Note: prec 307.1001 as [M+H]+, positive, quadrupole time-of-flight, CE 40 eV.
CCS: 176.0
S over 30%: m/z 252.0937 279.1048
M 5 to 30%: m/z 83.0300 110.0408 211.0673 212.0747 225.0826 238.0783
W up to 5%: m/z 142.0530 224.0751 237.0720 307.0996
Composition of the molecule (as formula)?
C17H11FN4O
Assigned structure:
Fc1ccc2nc(-c3ccc(Oc4cnccn4)cc3)[nH]c2c1
Identity:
6-fluoro-2-[4-(pyrazin-2-yloxy)phenyl]-1H-1,3-benzodiazole
